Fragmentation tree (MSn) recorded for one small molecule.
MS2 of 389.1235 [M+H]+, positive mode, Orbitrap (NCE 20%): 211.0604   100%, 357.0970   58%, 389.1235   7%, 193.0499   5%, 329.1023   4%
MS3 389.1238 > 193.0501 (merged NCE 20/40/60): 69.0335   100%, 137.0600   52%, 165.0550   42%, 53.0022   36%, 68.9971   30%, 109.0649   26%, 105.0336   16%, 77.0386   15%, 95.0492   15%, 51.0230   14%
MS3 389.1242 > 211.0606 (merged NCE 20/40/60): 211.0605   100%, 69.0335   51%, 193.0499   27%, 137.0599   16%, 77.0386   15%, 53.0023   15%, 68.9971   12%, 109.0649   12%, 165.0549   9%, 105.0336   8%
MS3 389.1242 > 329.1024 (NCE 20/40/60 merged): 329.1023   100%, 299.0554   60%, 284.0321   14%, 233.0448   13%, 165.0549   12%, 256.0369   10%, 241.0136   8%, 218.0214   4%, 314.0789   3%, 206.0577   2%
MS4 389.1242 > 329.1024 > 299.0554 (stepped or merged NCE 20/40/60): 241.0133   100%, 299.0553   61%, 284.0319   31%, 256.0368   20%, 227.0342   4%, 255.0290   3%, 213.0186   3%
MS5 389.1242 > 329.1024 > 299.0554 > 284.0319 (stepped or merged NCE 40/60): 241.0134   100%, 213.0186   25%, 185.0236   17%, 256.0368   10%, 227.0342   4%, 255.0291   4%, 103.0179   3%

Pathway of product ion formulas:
C20H21O8+ -(C10H12O4)-> C10H9O4+
C20H21O8+ -(C10H10O3)-> C10H11O5+
C20H21O8+ -(C2H4O2)-> C18H17O6+ -(C2H6)-> C16H11O6+ -(CH3)-> C15H8O6+
{"formula": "C20H20O8", "class": "Carbonyl compounds", "np_class": "Polyketides / Cyclic polyketides", "smiles": "CC=Cc1occ(C(=O)c2c(OC)cc(OC)cc2C(=O)OC)c(=O)c1OC", "name": "3-O-methylfunicone", "reported_from": "Talaromyces pinophilus"}
